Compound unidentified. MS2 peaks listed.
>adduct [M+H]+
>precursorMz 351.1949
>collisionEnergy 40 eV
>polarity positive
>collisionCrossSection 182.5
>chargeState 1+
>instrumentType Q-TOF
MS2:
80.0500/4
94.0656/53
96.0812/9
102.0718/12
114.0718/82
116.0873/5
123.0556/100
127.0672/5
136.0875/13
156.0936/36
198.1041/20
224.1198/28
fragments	224.1198 C11H15FN3O+; 156.0936 C7H11FN3+; 123.0556 C6H7N2O+; 114.0718 C6H9FN+; 94.0656 C6H8N+
formula	C16H23FN6O2
groups	amide; tertiary amine; pyrrolidine; pyrazole
smiles	CCc1cc(C(=O)N(C)CC2CC(F)CN2Cc2noc(C)n2)[nH]n1
